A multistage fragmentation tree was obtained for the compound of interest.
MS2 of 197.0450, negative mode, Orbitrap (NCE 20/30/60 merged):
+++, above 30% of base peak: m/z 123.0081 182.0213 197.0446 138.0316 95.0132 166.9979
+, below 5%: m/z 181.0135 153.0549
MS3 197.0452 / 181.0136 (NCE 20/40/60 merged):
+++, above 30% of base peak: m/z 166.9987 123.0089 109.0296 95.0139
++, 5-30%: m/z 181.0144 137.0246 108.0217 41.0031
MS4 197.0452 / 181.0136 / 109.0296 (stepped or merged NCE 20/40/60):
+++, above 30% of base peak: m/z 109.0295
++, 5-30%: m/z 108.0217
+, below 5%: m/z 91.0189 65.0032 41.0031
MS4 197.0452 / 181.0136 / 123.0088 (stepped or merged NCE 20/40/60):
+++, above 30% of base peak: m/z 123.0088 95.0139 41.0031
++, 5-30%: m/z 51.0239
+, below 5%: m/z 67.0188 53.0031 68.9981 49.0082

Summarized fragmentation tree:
C9H9O5-, minus CH4 gives C8H5O5-, minus C2O3 gives C6H5O2-
C9H9O5-, minus CH4 gives C8H5O5-, minus C2H2O2 gives C6H3O3-
1. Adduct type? [M-H]-
2. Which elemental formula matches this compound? C9H10O5
3. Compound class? Benzenoids > Benzene and substituted derivatives
4. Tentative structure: O=C(O)c1ccc(OC)c(OC)c1O
5. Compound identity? 2-Hydroxy-3,4-dimethoxybenzoic acid
